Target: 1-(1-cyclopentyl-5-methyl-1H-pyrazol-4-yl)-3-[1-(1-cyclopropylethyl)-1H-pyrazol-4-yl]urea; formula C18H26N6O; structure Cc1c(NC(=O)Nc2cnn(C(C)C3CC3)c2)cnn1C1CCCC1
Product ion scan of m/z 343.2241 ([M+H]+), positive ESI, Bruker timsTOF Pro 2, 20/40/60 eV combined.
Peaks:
low abundance (≤ 5 %): 69.0709 [C5H9+] / 96.0560 [C4H6N3+] / 110.0354 [C4H4N3O+] / 152.1191 [C8H14N3+] / 178.0984 [C9H12N3O+]. less abundant (5–30 %): 81.0456 [C4H5N2+] / 84.0563 [C3H6N3+] / 98.0721 [C4H8N3+] / 192.1136 [C10H14N3O+]. abundant (> 30 %): 124.0511 [C5H6N3O+] / 207.0996 [C8H11N6O+] / 275.1622 [C13H19N6O+] / 343.2252 [C18H27N6O+].
